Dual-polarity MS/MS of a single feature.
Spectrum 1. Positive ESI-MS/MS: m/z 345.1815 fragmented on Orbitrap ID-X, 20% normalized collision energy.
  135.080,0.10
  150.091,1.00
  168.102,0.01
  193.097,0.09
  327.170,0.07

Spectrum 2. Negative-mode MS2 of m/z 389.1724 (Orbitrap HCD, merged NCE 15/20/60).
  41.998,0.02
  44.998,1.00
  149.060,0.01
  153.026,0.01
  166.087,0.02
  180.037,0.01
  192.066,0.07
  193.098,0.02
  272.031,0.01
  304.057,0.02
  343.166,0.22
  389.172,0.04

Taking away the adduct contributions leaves 344.1742 from 345.1815 as [M+H]+; 344.1742 from 389.1724 as [M+HCOO]-.
Suggest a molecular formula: C19H24N2O4. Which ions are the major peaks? from the [M+H]+ precursor, 327.170 C19H23N2O3+; 193.097 C10H13N2O2+; 150.091 C9H12NO+; 135.080 C9H11O+. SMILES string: N(C(=O)NCC(O)c1cccc(OC)c1)C(C)c1cccc(OC)c1.
